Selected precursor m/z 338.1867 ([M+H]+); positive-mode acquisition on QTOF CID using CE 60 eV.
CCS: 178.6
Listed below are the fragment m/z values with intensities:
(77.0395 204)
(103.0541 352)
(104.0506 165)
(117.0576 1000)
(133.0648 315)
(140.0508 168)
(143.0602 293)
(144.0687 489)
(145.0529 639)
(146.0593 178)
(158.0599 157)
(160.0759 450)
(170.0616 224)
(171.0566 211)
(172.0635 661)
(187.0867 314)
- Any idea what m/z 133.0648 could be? C9H9O+
- If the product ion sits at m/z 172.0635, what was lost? C10H16NO
- List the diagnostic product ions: 77.0395 = phenyl
- what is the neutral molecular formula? C20H23N3O2
- Top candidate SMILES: COc1ccc(-c2n[nH]cc2CNCC(OC)c2ccccc2)cc1
- Identify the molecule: (2-methoxy-2-phenylethyl)({[3-(4-methoxyphenyl)-1H-pyrazol-4-yl]methyl})amine
